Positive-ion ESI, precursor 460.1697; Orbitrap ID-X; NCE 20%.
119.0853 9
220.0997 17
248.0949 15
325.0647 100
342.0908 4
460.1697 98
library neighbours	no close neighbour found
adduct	[M+H]+
formula	C26H25N3O3S
class	Organoheterocyclic compounds > Quinolines and derivatives > Phenylquinolines
name	Pavinetant
smiles	CCC(NC(=O)c1c(NS(C)(=O)=O)c(-c2ccccc2)nc2ccccc12)c1ccccc1
